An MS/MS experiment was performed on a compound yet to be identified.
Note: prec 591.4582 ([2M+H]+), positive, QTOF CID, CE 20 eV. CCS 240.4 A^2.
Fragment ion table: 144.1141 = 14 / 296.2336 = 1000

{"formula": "C16H29N3O2", "name": "4-(3-cyclohexylbutanoyl)-1,4-diazepane-1-carboxamide", "smiles": "CC(CC(=O)N1CCCN(C(N)=O)CC1)C1CCCCC1"}
